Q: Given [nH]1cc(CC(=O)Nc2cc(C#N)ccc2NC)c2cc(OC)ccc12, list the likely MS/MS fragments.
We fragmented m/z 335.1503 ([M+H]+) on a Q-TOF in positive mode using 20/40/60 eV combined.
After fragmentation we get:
strong (>30%): 160.0762 [C10H10NO+]
medium (5-30%): 117.0578 [C8H7N+] 145.0527
weak (<5%): 188.0710 [C11H10NO2+] 317.1398 [C19H17N4O+]
